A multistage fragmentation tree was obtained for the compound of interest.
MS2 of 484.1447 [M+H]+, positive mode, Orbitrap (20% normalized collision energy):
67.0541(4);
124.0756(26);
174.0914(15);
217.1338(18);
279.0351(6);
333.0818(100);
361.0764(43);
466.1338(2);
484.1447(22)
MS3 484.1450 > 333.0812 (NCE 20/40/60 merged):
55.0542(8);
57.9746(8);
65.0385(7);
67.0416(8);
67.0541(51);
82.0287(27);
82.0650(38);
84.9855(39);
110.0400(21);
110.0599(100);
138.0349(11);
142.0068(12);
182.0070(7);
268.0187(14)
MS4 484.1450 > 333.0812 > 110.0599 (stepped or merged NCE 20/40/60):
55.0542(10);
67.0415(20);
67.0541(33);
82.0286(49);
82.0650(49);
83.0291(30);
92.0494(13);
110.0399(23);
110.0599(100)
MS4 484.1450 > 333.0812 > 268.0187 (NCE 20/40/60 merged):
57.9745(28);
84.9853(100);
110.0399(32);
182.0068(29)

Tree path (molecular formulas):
C23H23FN5O4S+ -(C8H9NO2)-> C15H14FN4O2S+ -(C9H6FN3OS)-> C6H8NO+
C23H23FN5O4S+ -(C8H9NO2)-> C15H14FN4O2S+ -(C2H8FN)-> C13H6N3O2S+
{"formula": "C23H22FN5O4S", "smiles": "COc1ccc(NC(=O)C2CCN(C(=O)c3nnc(C(=O)Nc4ccc(F)cc4)s3)CC2)cc1", "name": "1-{5-[(4-FLUOROPHENYL)CARBAMOYL]-1,3,4-THIADIAZOLE-2-CARBONYL}-N-(4-METHOXYPHENYL)PIPERIDINE-4-CARBOXAMIDE"}
